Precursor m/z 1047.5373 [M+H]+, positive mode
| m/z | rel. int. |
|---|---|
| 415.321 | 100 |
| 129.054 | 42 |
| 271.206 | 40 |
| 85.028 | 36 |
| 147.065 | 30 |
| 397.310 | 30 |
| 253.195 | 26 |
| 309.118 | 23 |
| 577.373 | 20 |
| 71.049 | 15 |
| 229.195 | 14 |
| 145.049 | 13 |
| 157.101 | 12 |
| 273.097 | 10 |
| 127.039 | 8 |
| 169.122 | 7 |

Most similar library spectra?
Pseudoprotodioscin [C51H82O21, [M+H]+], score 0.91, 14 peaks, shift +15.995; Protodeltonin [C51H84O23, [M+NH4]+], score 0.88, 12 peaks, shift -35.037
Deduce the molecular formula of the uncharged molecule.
C51H82O22
Predicted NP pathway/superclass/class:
Terpenoids; Steroids; Furostane steroids
Enter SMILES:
CC1=C(CCC(C)COC2OC(CO)C(O)C(O)C2O)OC2CC3C4CC=C5CC(OC6OC(CO)C(O)C(OC7OC(CO)C(O)C(O)C7O)C6OC6OC(C)C(O)C(O)C6O)CCC5(C)C4CCC3(C)C12
Compound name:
Pseudoprotogracillin
Reported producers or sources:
Dioscorea futschauensis
Instrument:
Orbitrap ID-X, MSn scans merged into one pseudo-MS2
Which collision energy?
stepped or merged NCE 15/20/40/60
